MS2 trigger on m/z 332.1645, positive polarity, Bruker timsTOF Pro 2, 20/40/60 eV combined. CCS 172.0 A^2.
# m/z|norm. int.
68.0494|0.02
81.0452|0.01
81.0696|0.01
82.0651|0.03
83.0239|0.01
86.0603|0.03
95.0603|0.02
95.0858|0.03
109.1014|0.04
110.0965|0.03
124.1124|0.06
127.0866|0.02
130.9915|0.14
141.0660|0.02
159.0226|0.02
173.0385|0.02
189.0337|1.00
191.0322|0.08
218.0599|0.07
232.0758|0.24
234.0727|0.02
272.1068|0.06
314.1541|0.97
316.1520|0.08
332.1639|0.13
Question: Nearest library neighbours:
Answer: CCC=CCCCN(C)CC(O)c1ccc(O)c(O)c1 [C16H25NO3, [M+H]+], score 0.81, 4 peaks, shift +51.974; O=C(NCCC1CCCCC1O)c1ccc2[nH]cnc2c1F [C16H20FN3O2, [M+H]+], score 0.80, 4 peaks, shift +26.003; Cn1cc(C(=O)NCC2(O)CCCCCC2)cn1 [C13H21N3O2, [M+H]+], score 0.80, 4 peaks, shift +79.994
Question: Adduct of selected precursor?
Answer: [M+H]+
Question: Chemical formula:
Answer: C14H25N3O4S
Question: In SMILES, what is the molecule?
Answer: COCCn1cc(S(=O)(=O)N2CCC(O)CC(C)(C)C2)cn1
